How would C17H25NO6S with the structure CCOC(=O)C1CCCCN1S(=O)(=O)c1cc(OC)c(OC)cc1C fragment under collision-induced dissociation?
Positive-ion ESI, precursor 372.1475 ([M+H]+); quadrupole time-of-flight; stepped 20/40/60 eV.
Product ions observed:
- minor, up to 5%: 300.110, 156.102 [C8H14NO2+], 139.076 [C8H11O2+], 91.055 [C7H7+]
- moderate, 5 to 30%: 215.038 [C9H11O4S+], 192.069 [C7H14NO3S+], 167.071, 164.038 [C5H10NO3S+], 121.029 [C7H5O2+], 108.057 [C7H8O+], 107.049 [C7H7O+], 79.054 [C6H7+], 78.047 [C6H6+]
- major, over 30%: 298.111 [C14H20NO4S+], 151.076 [C9H11O2+], 136.052 [C8H8O2+]
Ion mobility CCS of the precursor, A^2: 181.5
